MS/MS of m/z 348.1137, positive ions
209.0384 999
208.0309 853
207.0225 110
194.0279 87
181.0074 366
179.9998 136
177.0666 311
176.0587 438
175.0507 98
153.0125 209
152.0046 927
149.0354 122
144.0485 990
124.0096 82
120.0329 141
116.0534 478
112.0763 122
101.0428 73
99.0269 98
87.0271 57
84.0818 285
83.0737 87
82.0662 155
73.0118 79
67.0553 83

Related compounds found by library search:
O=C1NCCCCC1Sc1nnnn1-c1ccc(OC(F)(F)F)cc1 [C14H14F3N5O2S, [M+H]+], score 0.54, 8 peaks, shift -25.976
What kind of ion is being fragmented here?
[M+H]+
Monoisotopic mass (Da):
347.1052
Which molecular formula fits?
C15H17N5O3S
Annotated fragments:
152.0046 C4H2N5S+; 144.0485 C6H10NOS+; 116.0534 C5H10NS+; 112.0763 C6H10NO+; 99.0269 C5H7S+; 84.0818 C5H10N+; 83.0737 C5H9N+; 82.0662 C5H8N+
Determine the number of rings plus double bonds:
10
Name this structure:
3-{[1-(2,3-dihydro-1,4-benzodioxin-6-yl)-1H-1,2,3,4-tetrazol-5-yl]sulfanyl}azepan-2-one
Proposed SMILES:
O=C1NCCCCC1Sc1nnnn1-c1ccc2c(c1)OCCO2
Which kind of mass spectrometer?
Bruker timsTOF Pro 2
Collision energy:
40 eV
